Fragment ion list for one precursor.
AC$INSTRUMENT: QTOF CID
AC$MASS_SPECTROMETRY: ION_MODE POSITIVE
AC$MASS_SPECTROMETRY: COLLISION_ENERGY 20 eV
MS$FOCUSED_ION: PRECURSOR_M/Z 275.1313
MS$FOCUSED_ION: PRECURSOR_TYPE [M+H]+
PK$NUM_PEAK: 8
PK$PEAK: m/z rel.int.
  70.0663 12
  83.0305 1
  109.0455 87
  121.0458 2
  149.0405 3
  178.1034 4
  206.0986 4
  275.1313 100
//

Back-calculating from [M+H]+, 275.1313 - 1.0073 yields a neutral mass of 274.1240 Da.
formula_candidates=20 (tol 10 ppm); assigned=C14H15FN4O; error=+3.8 ppm; rdbe=9
Fragment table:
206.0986 C12H13FNO+, loss of C2H3N3
178.1034 C11H13FN+, loss of C3H3N3O
149.0405 C9H6FO+, loss of C5H10N4
109.0455 C7H6F+, loss of C7H10N4O; fluorobenzyl
70.0663 C4H8N+, loss of C10H8FN3O
The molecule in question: N-cyclopropyl-N-[(4-fluorophenyl)methyl]-2-(1H-1,2,3-triazol-1-yl)acetamide (C14H15FN4O), SMILES C(C(=O)N(Cc1ccc(F)cc1)C1CC1)n1ccnn1.
